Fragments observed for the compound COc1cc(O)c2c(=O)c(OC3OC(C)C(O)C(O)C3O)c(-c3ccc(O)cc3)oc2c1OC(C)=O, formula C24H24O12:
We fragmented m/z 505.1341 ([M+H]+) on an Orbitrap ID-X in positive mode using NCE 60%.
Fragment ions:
INTENSE, above 30% of base peak: 71.049 [C4H7O+] 85.028 [C4H5O2+] 302.043 [C15H10O7+] 317.066 [C16H13O7+] | MODERATE, 5-30%: 57.033 [C3H5O+]
